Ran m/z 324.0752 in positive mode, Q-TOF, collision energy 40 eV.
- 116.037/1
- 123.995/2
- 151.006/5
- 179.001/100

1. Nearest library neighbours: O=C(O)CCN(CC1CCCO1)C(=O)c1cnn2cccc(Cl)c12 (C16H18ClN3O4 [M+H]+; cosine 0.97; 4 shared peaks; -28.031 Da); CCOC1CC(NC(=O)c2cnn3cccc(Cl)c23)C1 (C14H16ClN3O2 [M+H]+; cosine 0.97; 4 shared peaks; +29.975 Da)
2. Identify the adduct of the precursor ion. [M+H]+
3. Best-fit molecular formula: C14H14ClN3O4
4. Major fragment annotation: 179.001 C8H4ClN2O+; 151.006 C7H4ClN2+
5. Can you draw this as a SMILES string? C(=O)(c1cnn2cccc(Cl)c12)N1CC(C)OC(C(=O)O)C1
